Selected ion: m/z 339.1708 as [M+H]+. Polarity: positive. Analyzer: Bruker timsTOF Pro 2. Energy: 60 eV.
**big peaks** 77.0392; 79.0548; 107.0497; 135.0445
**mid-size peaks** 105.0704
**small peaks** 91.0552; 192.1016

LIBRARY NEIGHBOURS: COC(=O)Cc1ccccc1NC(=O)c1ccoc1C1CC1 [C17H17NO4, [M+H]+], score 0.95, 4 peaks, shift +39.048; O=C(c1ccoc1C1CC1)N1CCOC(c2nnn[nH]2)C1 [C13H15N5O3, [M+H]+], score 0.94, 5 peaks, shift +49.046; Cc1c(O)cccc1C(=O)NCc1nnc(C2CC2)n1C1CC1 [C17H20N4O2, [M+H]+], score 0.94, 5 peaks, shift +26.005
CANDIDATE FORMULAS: C20H22N2O3 (+1.4 ppm), C15H31ClN2S2 (+5.3 ppm), C17H26N2O3S (-8.5 ppm), C15H20F2N6O (-9.3 ppm); 45 CHNOPSFCl formulas within 10 ppm
FORMULA: C20H22N2O3
FRAGMENTS: 135.0445 C8H7O2+; 107.0497 C7H7O+; 105.0704 C8H9+; 79.0548 C6H7+; 77.0392 C6H5+
DIAGNOSTIC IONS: 91.0552 = benzyl/tropylium; 77.0392 = phenyl
SMILES: C1(c2occc2C(=O)N2CCCNC(=O)C2Cc2ccccc2)CC1
